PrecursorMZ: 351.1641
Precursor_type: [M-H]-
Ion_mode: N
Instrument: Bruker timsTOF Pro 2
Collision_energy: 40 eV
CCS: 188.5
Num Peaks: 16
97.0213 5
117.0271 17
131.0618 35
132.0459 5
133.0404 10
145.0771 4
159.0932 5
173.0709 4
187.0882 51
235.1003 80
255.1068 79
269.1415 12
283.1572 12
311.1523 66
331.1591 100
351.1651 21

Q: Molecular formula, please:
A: C17H22F2N4O2
Q: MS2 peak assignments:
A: 331.1591 C17H20FN4O2-, 311.1523 C17H19N4O2-, 255.1068 C11H13F2N4O-, 235.1003 C11H12FN4O-, 187.0882 C11H11N2O-, 132.0459 C8H6NO-, 131.0618 C8H7N2-, 117.0271 C4H3F2N2-
Q: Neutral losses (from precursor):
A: FH (hydrogen fluoride) to 331.1591
Q: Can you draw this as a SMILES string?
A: CC1(CC(=O)N2CC3CCC(C2)N3C(=O)c2cc(C(F)F)[nH]n2)CC1
